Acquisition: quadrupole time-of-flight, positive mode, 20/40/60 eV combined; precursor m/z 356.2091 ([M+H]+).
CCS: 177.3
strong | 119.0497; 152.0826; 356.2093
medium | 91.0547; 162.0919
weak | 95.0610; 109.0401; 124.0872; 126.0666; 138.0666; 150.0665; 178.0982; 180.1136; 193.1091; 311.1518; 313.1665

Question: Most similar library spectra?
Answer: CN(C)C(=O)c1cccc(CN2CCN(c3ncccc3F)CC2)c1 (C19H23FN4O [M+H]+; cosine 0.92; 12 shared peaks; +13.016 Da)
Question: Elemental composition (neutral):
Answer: C19H25N5O2
Question: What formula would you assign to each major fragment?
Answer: 311.1518 C17H19N4O2+, 162.0919 C10H12NO+, 152.0826 C7H10N3O+, 119.0497 C8H7O+, 91.0547 C7H7+
Question: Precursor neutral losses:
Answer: C2H7N (dimethylamine or ethylamine) to 311.1518
Question: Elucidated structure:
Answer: COc1ccnc(N2CCN(Cc3cccc(C(=O)N(C)C)c3)CC2)n1
